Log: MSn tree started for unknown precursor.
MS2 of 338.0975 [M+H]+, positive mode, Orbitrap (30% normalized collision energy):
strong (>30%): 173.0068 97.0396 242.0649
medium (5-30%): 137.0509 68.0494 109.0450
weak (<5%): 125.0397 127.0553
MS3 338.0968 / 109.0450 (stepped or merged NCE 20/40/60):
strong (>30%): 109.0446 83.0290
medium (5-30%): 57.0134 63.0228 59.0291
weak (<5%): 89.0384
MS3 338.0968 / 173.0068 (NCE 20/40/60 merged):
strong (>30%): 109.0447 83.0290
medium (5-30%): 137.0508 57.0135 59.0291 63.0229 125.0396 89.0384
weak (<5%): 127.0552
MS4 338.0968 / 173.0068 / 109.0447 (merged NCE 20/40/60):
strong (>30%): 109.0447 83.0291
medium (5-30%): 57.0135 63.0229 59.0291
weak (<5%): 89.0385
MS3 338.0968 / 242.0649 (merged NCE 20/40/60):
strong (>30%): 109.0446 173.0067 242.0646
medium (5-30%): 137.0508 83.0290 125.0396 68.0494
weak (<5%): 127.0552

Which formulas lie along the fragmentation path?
C15H17FN3O3S+, minus C8H11N3O3S gives C7H6F+
C15H17FN3O3S+, minus C8H11N3O gives C7H6FO2S+, minus O2S gives C7H6F+
C15H17FN3O3S+, minus C4H4N2O gives C11H13FNO2S+
Q: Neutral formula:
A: C15H16FN3O3S
Q: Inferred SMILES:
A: Cc1cc(F)ccc1S(=O)(=O)N1CCC(Oc2ccncn2)C1
